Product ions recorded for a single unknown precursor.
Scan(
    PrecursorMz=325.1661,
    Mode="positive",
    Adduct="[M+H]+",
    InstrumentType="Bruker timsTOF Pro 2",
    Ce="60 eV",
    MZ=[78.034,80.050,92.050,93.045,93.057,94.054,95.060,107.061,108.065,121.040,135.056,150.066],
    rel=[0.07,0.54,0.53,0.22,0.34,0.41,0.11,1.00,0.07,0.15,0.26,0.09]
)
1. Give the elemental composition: C18H20N4O2
2. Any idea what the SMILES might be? CCN(Cc1ccncc1)C(=O)c1ccnc(NC(=O)C2CC2)c1
3. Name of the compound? 2-cyclopropaneamido-N-ethyl-N-[(pyridin-4-yl)methyl]pyridine-4-carboxamide
